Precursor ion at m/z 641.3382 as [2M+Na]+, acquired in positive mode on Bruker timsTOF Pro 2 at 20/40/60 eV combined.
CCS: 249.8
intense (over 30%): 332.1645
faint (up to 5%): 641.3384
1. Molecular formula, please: C17H24FNO3
2. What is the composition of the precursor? C34H48F2N2NaO6+
3. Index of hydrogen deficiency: 6
